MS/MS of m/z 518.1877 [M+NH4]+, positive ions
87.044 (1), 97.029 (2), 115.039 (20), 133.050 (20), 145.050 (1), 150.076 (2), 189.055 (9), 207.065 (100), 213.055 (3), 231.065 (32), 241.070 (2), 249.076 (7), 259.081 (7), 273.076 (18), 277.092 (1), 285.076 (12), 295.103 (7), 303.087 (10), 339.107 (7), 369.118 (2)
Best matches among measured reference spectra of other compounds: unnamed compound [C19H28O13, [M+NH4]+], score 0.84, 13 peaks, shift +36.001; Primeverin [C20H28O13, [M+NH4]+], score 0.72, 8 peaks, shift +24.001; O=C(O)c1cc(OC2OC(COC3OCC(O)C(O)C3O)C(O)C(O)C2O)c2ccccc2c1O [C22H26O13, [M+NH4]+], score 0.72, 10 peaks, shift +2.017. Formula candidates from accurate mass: C15H34ClN2O12P (+0.2 ppm), C15H25ClF3N10O2P (-0.3 ppm), C21H32ClF2O7P (-0.7 ppm), C22H28O13 (+1.8 ppm), C17H33N4O7PS2 (+2.1 ppm); 219 CHNOPSFCl formulas within 5 ppm. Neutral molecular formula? C22H28O13. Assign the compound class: Carbohydrates and carbohydrate conjugates. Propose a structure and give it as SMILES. O=C(O)CCc1cc2ccoc2cc1OC1OC(COC2OCC(O)(CO)C2O)C(O)C(O)C1O. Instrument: Orbitrap ID-X. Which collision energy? NCE 15.
